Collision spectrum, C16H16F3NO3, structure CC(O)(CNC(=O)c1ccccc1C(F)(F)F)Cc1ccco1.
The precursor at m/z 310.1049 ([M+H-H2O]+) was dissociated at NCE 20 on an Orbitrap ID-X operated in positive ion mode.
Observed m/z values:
#m/z (Th) | INTENSITY
81.0333 | 7
93.0697 | 6
121.0646 | 100
173.0209 | 14
242.0790 | 3
310.1052 | 11
